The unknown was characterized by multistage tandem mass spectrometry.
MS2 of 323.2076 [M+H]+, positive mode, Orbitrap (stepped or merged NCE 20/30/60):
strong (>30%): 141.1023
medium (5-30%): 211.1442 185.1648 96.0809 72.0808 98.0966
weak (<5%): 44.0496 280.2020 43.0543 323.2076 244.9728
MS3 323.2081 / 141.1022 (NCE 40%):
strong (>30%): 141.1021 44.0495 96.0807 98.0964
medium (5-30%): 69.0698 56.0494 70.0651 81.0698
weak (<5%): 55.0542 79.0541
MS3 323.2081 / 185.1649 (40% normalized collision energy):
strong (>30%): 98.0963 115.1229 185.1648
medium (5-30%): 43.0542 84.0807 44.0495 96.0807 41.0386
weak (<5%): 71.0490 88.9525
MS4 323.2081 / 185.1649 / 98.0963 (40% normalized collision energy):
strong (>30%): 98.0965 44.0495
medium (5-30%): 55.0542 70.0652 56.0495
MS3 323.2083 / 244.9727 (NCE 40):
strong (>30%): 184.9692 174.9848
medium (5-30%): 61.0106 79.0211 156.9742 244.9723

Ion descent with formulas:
C16H27N4O3+, minus C9H14N2O2 gives C7H13N2O+
C16H27N4O3+, minus C6H6N2O2 gives C10H21N2O+, minus C4H9NO gives C6H12N+
So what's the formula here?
C16H26N4O3
Canonical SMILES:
Cc1noc(C)c1NC(=O)N1CCCC(CNC(=O)C(C)C)C1
